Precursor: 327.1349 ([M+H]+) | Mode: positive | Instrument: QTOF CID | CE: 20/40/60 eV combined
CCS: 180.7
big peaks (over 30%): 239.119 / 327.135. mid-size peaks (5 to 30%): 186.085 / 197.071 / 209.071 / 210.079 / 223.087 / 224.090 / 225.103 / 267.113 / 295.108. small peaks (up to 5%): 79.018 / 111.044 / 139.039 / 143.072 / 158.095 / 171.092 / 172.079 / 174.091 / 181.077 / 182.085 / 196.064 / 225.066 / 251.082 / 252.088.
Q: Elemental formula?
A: C18H18N2O4
Q: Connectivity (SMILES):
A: COC(=O)c1ccc(Cc2nc3ccc(C(C)C)cc3c(=O)[nH]2)o1
